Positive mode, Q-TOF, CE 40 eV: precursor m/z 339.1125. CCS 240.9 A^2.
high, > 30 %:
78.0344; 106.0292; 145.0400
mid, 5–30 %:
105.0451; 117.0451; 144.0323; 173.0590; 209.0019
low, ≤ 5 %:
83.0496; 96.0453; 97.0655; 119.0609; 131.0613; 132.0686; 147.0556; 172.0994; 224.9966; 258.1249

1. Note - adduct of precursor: [M+H]+
2. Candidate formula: C14H18N4O4S
3. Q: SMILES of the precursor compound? CC1(CNC(=O)c2nc(S(N)(=O)=O)c3ccccn23)CCOC1
4. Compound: N-[(3-methyloxolan-3-yl)methyl]-1-sulfamoylimidazo[1,5-a]pyridine-3-carboxamide
